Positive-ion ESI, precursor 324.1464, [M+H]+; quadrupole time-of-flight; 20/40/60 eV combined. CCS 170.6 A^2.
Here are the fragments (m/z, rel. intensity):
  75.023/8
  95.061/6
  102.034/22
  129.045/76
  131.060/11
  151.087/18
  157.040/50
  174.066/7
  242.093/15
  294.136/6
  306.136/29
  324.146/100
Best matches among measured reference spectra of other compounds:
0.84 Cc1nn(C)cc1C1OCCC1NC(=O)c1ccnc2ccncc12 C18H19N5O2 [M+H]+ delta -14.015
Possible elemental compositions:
C11H23Cl2N7 (-0.2 ppm), C17H17N5O2 (+2.8 ppm), C9H21F4N5OS (-3.6 ppm), C14H21ClF3N3 (+4.7 ppm); 34 CHNOPSFCl formulas within 10 ppm
What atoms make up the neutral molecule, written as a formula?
C17H17N5O2
Identify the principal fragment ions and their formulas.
306.136 C17H16N5O+, 157.040 C9H5N2O+, 129.045 C8H5N2+
Functional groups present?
amide; pyridine; pyrazole
Report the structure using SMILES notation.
Cn1nccc1C1OCCC1NC(=O)c1ccnc2ccncc12
Identity:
N-[(2S,3S)-2-(1-methyl-1H-pyrazol-5-yl)oxolan-3-yl]-1,6-naphthyridine-4-carboxamide
